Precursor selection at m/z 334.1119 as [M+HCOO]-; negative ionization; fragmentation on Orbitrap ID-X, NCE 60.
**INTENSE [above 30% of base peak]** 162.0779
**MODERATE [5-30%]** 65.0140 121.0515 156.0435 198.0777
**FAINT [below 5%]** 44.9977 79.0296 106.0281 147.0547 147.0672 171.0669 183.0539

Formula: C11H14F3N5O
Smiles: n1c(C)nc2c(cnn2C)c1NC(CO)CC(F)(F)F
